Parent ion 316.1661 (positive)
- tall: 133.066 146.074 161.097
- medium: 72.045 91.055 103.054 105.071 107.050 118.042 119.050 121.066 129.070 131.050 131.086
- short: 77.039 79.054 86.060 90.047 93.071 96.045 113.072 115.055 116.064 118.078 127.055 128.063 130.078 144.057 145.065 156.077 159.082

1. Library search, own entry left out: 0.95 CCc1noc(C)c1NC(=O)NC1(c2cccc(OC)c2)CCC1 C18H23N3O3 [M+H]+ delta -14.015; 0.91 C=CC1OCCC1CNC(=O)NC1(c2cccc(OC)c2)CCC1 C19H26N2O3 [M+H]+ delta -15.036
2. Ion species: [M+H]+
3. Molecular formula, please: C17H21N3O3
4. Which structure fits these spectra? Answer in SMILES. COc1cccc(C2(NC(=O)Nc3c(C)noc3C)CCC2)c1
5. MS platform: Bruker timsTOF Pro 2
6. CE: 40 eV
7. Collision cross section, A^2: 173.9
